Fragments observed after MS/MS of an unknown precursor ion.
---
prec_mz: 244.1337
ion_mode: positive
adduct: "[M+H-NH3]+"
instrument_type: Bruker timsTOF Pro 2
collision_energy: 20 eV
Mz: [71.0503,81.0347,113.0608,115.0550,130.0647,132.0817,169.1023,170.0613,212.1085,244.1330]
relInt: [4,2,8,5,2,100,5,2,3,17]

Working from [M+H-NH3]+: M = 244.1337 + 16.0193 = 260.1530 Da.
Entry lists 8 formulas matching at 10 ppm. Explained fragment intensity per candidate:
C15H20N2O2 +1.9 ppm, 93%
C12H21FN2O3 -2.5 ppm, 6%
C10H21ClN6 +5.2 ppm, 2%
C8H17FN8O +7.8 ppm, 85%
C15H20N2O2 explains m/z 113.0608 as C6H9O2+, a fragment for which C8H17FN8O has no subformula.
best_formula=C15H20N2O2 ppm_error=+1.9 rdbe=7
With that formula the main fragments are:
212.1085 C14H14NO+, loss of methanol (CH4O)
132.0817 C9H10N+, loss of C6H8O2
115.0550 C9H7+, loss of C6H11NO2
113.0608 C6H9O2+, loss of C9H9N
71.0503 C4H7O+, loss of C11H11NO
Parts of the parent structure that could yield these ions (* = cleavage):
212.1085 *C1CC(C(=O)NC2Cc3ccccc3C2*)C1
132.0817 *C1Cc2ccccc2C1N
115.0550 *C1Cc2ccccc2C1*
113.0608 *C(=O)C1CC(OC)C1
Result: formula C15H20N2O2, SMILES COC1CC(C(=O)NC2Cc3ccccc3C2N)C1
